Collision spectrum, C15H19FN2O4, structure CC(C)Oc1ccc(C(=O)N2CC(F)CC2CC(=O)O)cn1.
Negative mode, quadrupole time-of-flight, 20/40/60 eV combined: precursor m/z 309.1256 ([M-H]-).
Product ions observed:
- abundant (>30%): 245.1300 [C14H17N2O2-]
- less abundant (5-30%): 289.1179 [C15H17N2O4-]	203.0823 [C11H11N2O2-]	187.0511 [C10H7N2O2-]	136.0765 [C8H10NO-]	94.0288 [C5H4NO-]	93.0213
- low abundance (<5%): 309.1253 [C15H18FN2O4-]	202.0741 [C11H10N2O2-]	201.0672 [C11H9N2O2-]	161.0357 [C8H5N2O2-]	121.0162 [C6H3NO2-]
